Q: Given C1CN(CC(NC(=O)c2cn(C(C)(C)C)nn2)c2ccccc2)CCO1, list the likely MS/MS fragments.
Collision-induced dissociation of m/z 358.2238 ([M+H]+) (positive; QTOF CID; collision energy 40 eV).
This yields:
190.124 (999, C12H16NO+), 215.094 (262, C11H11N4O+), 120.081 (222, C8H10N+), 142.066 (102, C10H8N+), 105.071 (86, C8H9+), 159.093 (61, C10H11N2+), 160.076 (50, C10H10NO+), 115.055 (47, C9H7+)
